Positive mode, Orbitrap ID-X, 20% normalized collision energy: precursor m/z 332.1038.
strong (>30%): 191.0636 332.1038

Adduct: [M+H]+
Formula: C14H16F3N3OS
Smiles: Cn1cc(-c2ccc(CCNC(=O)CCC(F)(F)F)s2)cn1
Name: 4,4,4-trifluoro-N-{2-[5-(1-methyl-1H-pyrazol-4-yl)thiophen-2-yl]ethyl}butanamide
